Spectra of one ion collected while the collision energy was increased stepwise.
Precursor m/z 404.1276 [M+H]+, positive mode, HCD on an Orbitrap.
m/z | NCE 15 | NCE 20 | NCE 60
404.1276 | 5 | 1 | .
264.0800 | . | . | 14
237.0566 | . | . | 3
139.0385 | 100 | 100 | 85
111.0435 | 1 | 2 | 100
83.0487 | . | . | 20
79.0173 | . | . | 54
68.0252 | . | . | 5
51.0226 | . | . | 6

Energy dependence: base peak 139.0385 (C7H7O3+) at low CE -> 111.0435 (C6H7O2+) at high CE.
Question: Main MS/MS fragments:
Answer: 264.0800 C12H14N3O2S+; 139.0385 C7H7O3+; 111.0435 C6H7O2+; 83.0487 C5H7O+; 79.0173 C5H3O+
Question: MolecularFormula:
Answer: C19H21N3O5S
Question: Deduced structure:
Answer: CCCc1cnc2c(c1SCc1ccc(C(=O)OC)o1)c(=O)n(C)c(=O)n2C
